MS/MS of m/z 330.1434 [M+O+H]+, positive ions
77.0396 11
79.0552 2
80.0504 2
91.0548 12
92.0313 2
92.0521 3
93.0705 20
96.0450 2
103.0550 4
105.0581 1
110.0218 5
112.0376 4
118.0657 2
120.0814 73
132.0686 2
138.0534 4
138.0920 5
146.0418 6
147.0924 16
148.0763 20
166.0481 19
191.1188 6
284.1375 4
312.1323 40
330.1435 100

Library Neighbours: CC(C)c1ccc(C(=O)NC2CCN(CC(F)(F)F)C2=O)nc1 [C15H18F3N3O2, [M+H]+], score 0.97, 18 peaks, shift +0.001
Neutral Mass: 313.1426
Candidate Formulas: C12H19F4N3O2 (-0.4 ppm), C13H15N9O (+4.0 ppm), C17H19N3O3 (-4.6 ppm), C9H20FN5O6 (+4.6 ppm); 35 CHNOPSFCl formulas within 10 ppm
Formula: C17H19N3O3
Fragments: 191.1188 C11H15N2O+, 148.0763 C9H10NO+, 120.0814 C8H10N+, 103.0550 C8H7+, 77.0396 C6H5+
Diagnostic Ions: 77.0396 = phenyl
Smiles: Cc1cc(C)c(N2CCC(NC(=O)c3ccon3)C2=O)c(C)c1
Instrument: Bruker timsTOF Pro 2
Collision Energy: stepped 20/40/60 eV
Ccs: 176.2
